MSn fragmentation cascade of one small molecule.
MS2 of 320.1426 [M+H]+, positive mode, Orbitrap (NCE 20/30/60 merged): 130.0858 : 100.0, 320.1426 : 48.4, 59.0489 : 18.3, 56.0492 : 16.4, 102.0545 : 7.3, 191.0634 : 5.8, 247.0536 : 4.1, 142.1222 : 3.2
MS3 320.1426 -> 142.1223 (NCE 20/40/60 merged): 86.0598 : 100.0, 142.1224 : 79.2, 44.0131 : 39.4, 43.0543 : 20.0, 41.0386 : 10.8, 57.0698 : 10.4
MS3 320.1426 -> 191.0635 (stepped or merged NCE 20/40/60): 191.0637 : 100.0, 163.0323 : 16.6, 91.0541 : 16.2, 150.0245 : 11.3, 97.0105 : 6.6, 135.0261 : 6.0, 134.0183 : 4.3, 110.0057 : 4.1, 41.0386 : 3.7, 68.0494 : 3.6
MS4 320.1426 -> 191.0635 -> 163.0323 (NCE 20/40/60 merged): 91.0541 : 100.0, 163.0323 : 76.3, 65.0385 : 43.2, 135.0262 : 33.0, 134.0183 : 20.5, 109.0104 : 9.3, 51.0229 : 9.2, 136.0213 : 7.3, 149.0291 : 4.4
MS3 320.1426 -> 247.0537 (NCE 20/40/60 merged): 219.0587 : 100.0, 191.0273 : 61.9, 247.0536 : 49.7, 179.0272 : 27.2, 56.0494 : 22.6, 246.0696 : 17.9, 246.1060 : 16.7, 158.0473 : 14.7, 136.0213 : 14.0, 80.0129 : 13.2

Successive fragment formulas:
C16H22N3O2S+ -(C6H11NO2)-> C10H11N2S+ -(C2H4)-> C8H7N2S+
C16H22N3O2S+ -(C4H11N)-> C12H11N2O2S+
1. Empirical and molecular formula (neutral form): C16H21N3O2S
2. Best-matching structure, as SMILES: n1(CCNC(=O)COCC)nc(-c2cccs2)cc1C1CC1
